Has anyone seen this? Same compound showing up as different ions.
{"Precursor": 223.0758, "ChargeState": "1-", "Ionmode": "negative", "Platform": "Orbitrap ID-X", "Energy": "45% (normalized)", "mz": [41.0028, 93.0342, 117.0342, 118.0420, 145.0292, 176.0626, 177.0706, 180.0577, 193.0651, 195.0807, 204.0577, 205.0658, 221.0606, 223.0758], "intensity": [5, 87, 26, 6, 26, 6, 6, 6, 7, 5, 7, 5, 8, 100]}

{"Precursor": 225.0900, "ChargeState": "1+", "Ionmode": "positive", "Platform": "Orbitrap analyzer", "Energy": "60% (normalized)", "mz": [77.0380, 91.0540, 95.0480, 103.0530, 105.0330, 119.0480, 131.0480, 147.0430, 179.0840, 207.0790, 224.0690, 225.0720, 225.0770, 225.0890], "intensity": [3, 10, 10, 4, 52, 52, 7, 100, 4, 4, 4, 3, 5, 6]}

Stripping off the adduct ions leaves 224.0831 from 223.0758 as [M-H]-; 224.0827 from 225.0900 as [M+H]+.
From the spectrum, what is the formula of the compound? C15H12O2. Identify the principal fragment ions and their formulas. from the [M-H]- precursor, 177.0706 C14H9-, 145.0292 C9H5O2-, 118.0420 C8H6O-, 117.0342 C8H5O-, 93.0342 C6H5O-. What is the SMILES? O=C(C=Cc1ccc(O)cc1)c1ccccc1. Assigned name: 4-Hydroxychalcone.
